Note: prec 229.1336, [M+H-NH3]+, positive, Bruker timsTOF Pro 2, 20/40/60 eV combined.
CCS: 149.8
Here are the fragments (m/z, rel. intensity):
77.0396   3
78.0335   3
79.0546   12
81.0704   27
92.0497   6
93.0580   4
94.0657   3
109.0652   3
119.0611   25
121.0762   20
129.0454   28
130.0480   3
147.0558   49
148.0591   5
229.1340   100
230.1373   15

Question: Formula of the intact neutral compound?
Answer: C14H19N3O
Question: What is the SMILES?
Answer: NC1CCCC(C(=O)N2CCc3ccncc32)C1
